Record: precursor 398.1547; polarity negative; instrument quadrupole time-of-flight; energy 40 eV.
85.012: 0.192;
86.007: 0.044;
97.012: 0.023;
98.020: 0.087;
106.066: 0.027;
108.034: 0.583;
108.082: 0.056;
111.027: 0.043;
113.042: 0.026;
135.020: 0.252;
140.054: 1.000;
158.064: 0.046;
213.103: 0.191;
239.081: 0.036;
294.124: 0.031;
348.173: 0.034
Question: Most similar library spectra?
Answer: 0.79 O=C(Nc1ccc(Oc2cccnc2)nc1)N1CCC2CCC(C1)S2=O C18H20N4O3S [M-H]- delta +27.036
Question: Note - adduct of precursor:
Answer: [M-H]-
Question: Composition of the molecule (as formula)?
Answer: C21H25N3O3S
Question: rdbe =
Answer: 11
Question: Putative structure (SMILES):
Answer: O=C(Nc1ccc(OCCc2ccccc2)nc1)N1CCC2CCC(C1)S2=O
